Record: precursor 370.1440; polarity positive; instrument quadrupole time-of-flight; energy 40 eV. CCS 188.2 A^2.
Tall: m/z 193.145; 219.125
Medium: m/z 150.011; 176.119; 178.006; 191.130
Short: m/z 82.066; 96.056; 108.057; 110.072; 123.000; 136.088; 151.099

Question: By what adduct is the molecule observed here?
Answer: [M+H]+
Question: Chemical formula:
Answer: C19H20ClN5O
Question: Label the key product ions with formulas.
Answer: 193.145 C10H17N4+, 178.006 C9H5ClNO+, 176.119 C10H14N3+
Question: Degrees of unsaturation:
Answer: 12
Question: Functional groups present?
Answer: amide; benzene ring; indole; piperidine; aryl chloride
Question: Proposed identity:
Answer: 3-chloro-2-[4-(4-cyclopropyl-4H-1,2,4-triazol-3-yl)piperidine-1-carbonyl]-1H-indole
Question: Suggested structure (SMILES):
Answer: O=C(c1[nH]c2ccccc2c1Cl)N1CCC(c2nncn2C2CC2)CC1
